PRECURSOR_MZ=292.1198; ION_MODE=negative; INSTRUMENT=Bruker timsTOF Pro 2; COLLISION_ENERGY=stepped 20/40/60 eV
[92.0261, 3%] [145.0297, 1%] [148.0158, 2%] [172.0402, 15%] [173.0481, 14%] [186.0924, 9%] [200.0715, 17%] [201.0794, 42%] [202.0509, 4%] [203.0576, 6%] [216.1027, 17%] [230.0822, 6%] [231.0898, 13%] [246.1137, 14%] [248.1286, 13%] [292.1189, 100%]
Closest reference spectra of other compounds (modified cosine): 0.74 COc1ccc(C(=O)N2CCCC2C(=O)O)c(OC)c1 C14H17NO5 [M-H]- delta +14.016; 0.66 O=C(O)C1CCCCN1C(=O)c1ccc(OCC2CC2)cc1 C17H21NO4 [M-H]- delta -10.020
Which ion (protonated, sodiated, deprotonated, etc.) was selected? [M-H]-
What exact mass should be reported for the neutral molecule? 293.1263
Deduce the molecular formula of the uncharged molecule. C15H19NO5
For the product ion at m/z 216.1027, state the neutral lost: C2H4O3
Structure, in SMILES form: COc1ccc(C(=O)N2CCCCC2C(=O)O)c(OC)c1
